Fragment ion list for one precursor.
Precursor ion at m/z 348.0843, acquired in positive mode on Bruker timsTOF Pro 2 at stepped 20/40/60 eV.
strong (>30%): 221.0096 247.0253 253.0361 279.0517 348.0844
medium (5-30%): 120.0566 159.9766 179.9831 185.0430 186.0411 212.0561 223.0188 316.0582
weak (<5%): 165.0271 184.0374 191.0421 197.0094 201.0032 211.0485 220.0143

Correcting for [M+H]+, the parent compound comes out at 348.0843 - 1.0073 = 347.0770 Da.
There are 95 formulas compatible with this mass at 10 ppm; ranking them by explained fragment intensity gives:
C13H18FN3O3S2 -1.0 ppm, 99%
C12H14FN3O8 +1.5 ppm, 99%
C11H12F3N7OS -1.7 ppm, 99%
C16H17N3O2S2 +2.3 ppm, 99%
C13H13ClF3N5O +2.7 ppm, 97%
Fragment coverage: C13H13ClF3N5O equals C12H14FN3O8. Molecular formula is C13H13ClF3N5O (+2.7 ppm, RDBE 8).
How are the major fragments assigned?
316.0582 C12H10ClF3N5+, loss of methanol (CH4O)
279.0517 C11H11ClF3N2O+, loss of C2H3N3
253.0361 C9H9ClF3N2O+, loss of C4H5N3
247.0253 C10H7ClF3N2+, loss of C3H7N3O
221.0096 C8H5ClF3N2+, loss of C5H9N3O
220.0143 C9H6ClF3N+, loss of C4H8N4O
211.0485 C10H6F3N2+, loss of C3H8ClN3O
197.0094 C6H5ClF3N2+, loss of C7H9N3O
179.9831 C6H2ClF3N+, loss of C7H12N4O
Putative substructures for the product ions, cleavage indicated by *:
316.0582 *C1CC(c2ncn[nH]2)N(c2ncc(C(F)(F)F)cc2Cl)C1
279.0517 *C1CC(OC)CN1c1ncc(C(F)(F)F)cc1Cl
253.0361 *C(CN(*)c1ncc(C(F)(F)F)cc1Cl)OC
247.0253 *C1CC(*)N(c2ncc(C(F)(F)F)cc2Cl)C1
These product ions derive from C1C(OC)CN(c2ncc(C(F)(F)F)cc2Cl)C1c1ncn[nH]1, molecular formula C13H13ClF3N5O.
